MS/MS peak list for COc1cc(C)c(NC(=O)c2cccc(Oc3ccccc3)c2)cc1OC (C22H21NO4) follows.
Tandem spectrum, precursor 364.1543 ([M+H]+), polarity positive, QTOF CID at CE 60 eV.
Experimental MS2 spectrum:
Product m/z  intensity
77.0385  25
107.0495  26
115.0546  526
122.0601  52
141.0705  1000
166.0866  22
168.0573  43
169.0647  77
197.0613  66
